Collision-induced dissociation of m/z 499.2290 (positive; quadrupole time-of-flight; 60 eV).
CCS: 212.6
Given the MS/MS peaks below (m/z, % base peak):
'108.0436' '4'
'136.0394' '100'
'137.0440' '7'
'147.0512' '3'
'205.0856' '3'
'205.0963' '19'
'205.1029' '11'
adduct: [2M+H]+
neutral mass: 249.1113
formula: C12H15N3O3
precursor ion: C24H31N6O6+
fragments: 205.0963 C11H13N2O2+, 136.0394 C7H6NO2+, 108.0436 C6H6NO+
smiles: Cc1cc(C(=O)N2CCCC2C(N)=O)cc(O)n1
name: (2S)-1-(2-hydroxy-6-methylpyridine-4-carbonyl)pyrrolidine-2-carboxamide
